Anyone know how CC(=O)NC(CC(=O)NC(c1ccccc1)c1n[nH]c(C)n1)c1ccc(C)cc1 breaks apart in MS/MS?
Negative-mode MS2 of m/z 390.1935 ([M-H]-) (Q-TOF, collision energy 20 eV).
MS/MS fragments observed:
s > 30 %:
219.1139 [C12H15N2O2-], 331.1568 [C20H19N4O-], 390.1936 [C22H24N5O2-]
m 5–30 %:
160.0765 [C10H10NO-], 187.0990 [C10H11N4-], 229.1098 [C12H13N4O-]
